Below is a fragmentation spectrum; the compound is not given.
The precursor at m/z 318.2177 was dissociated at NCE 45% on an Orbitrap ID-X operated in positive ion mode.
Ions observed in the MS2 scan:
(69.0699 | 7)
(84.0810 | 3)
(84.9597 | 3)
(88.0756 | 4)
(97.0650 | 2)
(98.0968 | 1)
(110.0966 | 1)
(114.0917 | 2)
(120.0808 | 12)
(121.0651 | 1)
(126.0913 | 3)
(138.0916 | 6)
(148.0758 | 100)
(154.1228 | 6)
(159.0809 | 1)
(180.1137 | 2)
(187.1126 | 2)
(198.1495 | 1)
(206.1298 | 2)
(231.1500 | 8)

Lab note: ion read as [M+H]+, so M = 318.2177 - 1.0073 = 317.2104 Da.
The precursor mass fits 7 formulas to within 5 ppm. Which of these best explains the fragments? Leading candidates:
C18H27N3O2 +0.3 ppm, 98%
C13H28ClN7 +3.0 ppm, 76%
C15H28FN3O3 -3.3 ppm, 29%
C16H32NO3P -4.9 ppm, 28%
Unlike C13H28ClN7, C18H27N3O2 can explain m/z 138.0916, namely as C8H12NO+.
The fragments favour C18H27N3O2 (+0.3 ppm; RDBE 7).
Product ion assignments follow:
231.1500 C14H19N2O+, loss of morpholine (C4H9NO)
154.1228 C9H16NO+, loss of C9H12N2O
148.0758 C9H10NO+, loss of C9H18N2O
138.0916 C8H12NO+, loss of C10H16N2O
126.0913 C7H12NO+, loss of C11H16N2O
120.0808 C8H10N+, loss of C10H18N2O2
88.0756 C4H10NO+, loss of C14H18N2O
69.0699 C5H9+, loss of C13H19N3O2
All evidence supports C18H27N3O2 with the connectivity CN(C)c1cccc(C(=O)NCC2(N3CCOCC3)CCC2)c1.
